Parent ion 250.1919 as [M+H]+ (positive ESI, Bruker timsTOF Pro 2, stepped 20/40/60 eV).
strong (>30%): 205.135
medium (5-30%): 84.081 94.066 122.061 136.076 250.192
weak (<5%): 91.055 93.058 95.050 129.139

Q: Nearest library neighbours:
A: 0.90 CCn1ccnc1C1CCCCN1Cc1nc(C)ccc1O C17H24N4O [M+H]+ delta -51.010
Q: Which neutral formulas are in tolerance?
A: C14H23N3O (+2.1 ppm), C11H24FN3O2 (-2.5 ppm), C13H28ClNO (-5.3 ppm), C7H20FN9 (+8.2 ppm); 5 CHNOPSFCl formulas within 10 ppm
Q: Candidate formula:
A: C14H23N3O
Q: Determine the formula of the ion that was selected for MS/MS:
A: C14H24N3O+
Q: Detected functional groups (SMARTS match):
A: tertiary amine, pyridine, piperidine
Q: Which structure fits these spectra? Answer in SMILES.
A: Cc1ccc(O)c(CN2CCCC(N(C)C)C2)n1
